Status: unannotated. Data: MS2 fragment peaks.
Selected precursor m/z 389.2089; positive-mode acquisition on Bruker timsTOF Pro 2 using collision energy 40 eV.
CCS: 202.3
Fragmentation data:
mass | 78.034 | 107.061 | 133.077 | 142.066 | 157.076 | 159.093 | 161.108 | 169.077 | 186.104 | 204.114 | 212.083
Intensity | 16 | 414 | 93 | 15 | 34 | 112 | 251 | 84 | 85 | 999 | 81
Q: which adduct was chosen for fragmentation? [M+H]+
Formula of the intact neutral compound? C22H24N6O
Please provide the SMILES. O=C(NC1CCN(c2ccccn2)CC1)N1Cc2cnn(-c3ccccc3)c2C1
